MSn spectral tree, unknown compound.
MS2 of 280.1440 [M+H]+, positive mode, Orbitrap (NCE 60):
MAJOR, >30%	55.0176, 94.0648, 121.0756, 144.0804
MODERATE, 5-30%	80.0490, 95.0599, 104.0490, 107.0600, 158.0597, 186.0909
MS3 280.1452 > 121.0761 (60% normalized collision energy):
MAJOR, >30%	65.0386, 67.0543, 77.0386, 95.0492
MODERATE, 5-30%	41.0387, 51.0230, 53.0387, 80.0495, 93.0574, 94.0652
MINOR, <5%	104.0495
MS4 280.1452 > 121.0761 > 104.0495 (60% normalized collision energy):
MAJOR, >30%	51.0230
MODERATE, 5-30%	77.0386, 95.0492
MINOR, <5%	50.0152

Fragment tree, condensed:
C17H18N3O+ -(C10H9NO)-> C7H9N2+ -(H3N)-> C7H6N+
1. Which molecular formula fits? C17H17N3O
2. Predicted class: N-alkylindoles
3. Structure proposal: Cn1cc(C(=O)C2CCc3nc[nH]c3C2)c2ccccc21
4. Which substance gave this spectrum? Ramosetron
